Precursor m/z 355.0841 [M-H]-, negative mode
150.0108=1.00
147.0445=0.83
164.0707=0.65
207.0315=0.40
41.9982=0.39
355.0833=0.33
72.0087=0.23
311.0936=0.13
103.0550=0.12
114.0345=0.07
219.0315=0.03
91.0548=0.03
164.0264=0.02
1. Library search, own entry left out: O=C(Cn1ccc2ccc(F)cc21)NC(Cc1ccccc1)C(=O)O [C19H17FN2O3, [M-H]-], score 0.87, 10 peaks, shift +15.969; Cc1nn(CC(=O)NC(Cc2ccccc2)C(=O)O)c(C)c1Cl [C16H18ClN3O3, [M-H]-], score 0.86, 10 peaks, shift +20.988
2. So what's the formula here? C19H17ClN2O3
3. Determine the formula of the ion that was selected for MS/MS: C19H16ClN2O3-
4. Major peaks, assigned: 207.0315 C10H8ClN2O-; 164.0707 C9H10NO2-; 150.0108 C8H5ClN-; 147.0445 C9H7O2-; 41.9982 CNO-
5. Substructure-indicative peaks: 41.9982 = cyanate
6. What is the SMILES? c1cn(CC(=O)NC(Cc2ccccc2)C(=O)O)c2cc(Cl)ccc12
7. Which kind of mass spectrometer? Orbitrap ID-X, MSn scans merged into one pseudo-MS2
8. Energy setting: NCE 20/30/40/60 merged
